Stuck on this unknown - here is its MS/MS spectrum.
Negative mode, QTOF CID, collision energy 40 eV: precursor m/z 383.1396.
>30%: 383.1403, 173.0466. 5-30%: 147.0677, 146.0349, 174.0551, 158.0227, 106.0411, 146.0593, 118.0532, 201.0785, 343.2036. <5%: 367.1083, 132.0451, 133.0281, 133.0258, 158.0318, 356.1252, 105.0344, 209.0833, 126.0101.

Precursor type [M-H]-; M(neutral) = 383.1396 + 1.0073 = 384.1469 Da.
10 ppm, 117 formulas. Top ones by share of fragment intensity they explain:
C14H18F2N8O3 -0.3 ppm, 97%
C19H21ClN6O +0.9 ppm, 96%
C16H21F5N2O3 -0.9 ppm, 97%
Candidates C19H21ClN6O and C14H18F2N8O3 explain the spectrum equally; C19H21ClN6O is correct (+0.9 ppm, RDBE 12).
Fragment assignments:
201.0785 C10H9N4O-, loss of C9H11ClN2
173.0466 C8H5N4O-, loss of C11H15ClN2
147.0677 C7H7N4-, loss of C12H13ClN2O
146.0349 C7H4N3O-, loss of C12H16ClN3
106.0411 C5H4N3-, loss of C14H16ClN3O
Everything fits Cn1cc(-c2n[nH]cc2C(=O)N2CCCN(c3ccccc3Cl)CC2)cn1, a C19H21ClN6O molecule.
